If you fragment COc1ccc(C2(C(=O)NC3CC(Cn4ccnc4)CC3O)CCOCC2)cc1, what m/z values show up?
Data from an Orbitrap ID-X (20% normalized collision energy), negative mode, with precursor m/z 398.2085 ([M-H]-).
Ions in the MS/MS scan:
s (> 30 %): 398.2086 [C22H28N3O4-]
m (5–30 %): 41.9980 [CNO-], 206.0926 [C10H12N3O2-]
w (≤ 5 %): 67.0296 [C3H3N2-]
